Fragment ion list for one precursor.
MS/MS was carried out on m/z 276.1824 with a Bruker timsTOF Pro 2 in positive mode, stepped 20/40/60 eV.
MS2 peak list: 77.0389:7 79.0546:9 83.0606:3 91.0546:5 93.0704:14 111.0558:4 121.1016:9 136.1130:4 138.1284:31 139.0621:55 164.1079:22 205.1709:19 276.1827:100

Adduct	[M+H]+
Formula	C14H21N5O
Smiles	Cc1c(NC(=O)N2CC3C4CCC(C4)C3C2)nnn1C
